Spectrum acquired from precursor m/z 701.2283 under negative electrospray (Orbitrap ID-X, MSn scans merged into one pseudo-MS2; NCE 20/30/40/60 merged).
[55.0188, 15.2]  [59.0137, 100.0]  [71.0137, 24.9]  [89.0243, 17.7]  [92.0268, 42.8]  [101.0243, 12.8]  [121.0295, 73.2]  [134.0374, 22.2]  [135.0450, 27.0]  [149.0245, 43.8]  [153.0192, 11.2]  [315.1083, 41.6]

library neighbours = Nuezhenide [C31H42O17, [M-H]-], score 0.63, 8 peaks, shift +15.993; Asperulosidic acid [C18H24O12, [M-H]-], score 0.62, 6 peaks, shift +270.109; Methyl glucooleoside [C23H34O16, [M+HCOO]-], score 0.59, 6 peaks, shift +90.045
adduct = [M-H]-
formula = C31H42O18
fragments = 315.1083 C14H19O8-, 149.0245 C8H5O3-, 135.0450 C8H7O2-, 134.0374 C8H6O2-, 121.0295 C7H5O2-, 92.0268 C6H4O-, 71.0137 C3H3O2-, 59.0137 C2H3O2-
class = Lipids and lipid-like molecules / Saccharolipids
smiles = OC1C(OCCc2ccc(O)c(O)c2)OC(COC(=O)CC2C(C(=O)OC)=COC(OC3OC(CO)C(O)C(O)C3O)C2=CC)C(O)C1O
name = Neonuezhenide
main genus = Ligustrum
